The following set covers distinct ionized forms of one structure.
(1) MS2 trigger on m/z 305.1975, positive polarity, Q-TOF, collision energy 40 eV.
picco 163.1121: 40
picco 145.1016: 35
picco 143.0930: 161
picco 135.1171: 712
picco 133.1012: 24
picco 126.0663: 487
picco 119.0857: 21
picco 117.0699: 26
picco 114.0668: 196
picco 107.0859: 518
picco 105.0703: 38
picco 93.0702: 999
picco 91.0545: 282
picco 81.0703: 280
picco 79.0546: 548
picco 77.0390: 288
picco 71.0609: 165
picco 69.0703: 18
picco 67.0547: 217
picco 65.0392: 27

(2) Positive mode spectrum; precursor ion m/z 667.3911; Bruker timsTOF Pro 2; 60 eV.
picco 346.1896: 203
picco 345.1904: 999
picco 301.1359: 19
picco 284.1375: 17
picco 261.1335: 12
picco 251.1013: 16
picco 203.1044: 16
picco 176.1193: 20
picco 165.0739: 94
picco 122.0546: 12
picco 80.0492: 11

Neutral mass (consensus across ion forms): 322.2008 from 305.1975 as [M+H-H2O]+; 322.2009 from 667.3911 as [2M+Na]+
Formula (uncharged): C16H26N4O3. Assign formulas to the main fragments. from the [M+H-H2O]+ precursor, 135.1171 C10H15+; 126.0663 C5H8N3O+; 107.0859 C8H11+; 93.0702 C7H9+; 79.0546 C6H7+. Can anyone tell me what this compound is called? 3-cyclohexyl-N-{[3-(dimethylamino)-1,2,4-oxadiazol-5-yl]methyl}-3-hydroxycyclobutane-1-carboxamide. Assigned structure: CN(C)c1noc(CNC(=O)C2CC(O)(C3CCCCC3)C2)n1.
